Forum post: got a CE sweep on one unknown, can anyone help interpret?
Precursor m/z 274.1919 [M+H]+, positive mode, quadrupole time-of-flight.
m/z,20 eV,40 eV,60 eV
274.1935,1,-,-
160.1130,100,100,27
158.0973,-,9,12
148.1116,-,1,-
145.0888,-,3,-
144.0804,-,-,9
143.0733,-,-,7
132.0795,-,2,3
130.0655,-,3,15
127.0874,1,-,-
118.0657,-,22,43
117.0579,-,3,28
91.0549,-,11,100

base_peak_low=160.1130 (C11H14N+); base_peak_high=91.0549 (C7H7+)
Formula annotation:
C16H23N3O
SMILES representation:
CN(Cc1ccccc1N1CCCC1)C(=O)C1(N)CC1
